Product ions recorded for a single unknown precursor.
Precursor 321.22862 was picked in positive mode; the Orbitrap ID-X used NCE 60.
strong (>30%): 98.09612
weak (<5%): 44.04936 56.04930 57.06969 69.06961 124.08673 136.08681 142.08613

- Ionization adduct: [M+H]+
- What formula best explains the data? C17H28N4O2
- Which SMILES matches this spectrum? C(=O)(OC(C)(C)C)N1CCC(CN(C)c2ncc(C)cn2)CC1
